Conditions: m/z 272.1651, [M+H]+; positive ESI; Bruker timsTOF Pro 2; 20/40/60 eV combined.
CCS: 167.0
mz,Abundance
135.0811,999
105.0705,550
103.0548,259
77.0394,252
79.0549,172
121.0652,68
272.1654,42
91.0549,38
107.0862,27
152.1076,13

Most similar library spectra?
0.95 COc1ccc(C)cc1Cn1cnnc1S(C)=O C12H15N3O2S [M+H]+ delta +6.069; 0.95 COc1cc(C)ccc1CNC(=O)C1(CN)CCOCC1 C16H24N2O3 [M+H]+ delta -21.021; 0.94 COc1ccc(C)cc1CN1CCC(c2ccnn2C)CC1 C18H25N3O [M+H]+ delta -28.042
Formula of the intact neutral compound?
C17H21NO2
Compound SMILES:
COc1cccc(CNC(CO)c2ccccc2)c1C
